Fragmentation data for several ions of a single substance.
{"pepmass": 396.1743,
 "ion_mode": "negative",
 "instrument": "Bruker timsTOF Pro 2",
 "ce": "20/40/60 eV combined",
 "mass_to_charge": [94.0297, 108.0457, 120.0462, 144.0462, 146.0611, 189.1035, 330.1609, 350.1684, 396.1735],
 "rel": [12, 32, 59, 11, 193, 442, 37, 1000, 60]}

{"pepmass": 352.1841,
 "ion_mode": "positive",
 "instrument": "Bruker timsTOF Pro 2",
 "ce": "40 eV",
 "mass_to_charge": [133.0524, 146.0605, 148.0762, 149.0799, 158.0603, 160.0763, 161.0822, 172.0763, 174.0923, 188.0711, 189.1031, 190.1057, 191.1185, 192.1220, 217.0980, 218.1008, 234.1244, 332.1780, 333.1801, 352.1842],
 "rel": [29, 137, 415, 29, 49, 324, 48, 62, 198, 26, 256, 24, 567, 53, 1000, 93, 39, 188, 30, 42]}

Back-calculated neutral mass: 351.1761 from 396.1743 as [M+HCOO]-, 351.1768 from 352.1841 as [M+H]+.
What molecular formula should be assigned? C18H23F2N3O2. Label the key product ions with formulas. from the [M+H]+ precursor, 332.1780 C18H23FN3O2+, 217.0980 C12H13N2O2+, 158.0603 C10H8NO+, 148.0762 C9H10NO+, 146.0605 C9H8NO+. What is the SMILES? O=C(NC1CCC(F)(F)CC1)N1CC2CC(C1)c1cccc(=O)n1C2.
